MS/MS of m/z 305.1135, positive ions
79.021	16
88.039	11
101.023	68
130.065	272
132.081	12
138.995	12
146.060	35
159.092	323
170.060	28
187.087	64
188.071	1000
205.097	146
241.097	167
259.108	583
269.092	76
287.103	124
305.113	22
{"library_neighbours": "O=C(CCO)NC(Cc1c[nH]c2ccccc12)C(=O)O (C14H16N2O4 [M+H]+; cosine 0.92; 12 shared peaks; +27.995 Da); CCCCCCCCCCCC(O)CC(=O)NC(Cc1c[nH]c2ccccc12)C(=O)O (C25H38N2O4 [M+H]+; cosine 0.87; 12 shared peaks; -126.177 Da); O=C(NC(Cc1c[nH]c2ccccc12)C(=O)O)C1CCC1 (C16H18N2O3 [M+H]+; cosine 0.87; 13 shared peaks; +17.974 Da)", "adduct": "[M+H]+", "neutral_mass": "304.1059", "candidate_formulas": "C15H16N2O5 (+1.0 ppm), C16H20N2S2 (-1.9 ppm), C12H17FN2O6 (-2.8 ppm); 25 CHNOPSFCl formulas within 5 ppm", "formula": "C15H16N2O5", "fragments": "287.103 C15H15N2O4+, 269.092 C15H13N2O3+, 259.108 C14H15N2O3+, 241.097 C14H13N2O2+, 205.097 C11H13N2O2+, 188.071 C11H10NO2+, 159.092 C10H11N2+, 130.065 C9H8N+", "smiles": "O=C(O)CCC(=O)NC(Cc1c[nH]c2ccccc12)C(=O)O", "name": "N-(3-carboxypropanoyl)tryptophan", "reported_from": "Glycine max", "instrument": "Orbitrap ID-X", "collision_energy": "20% (normalized)"}
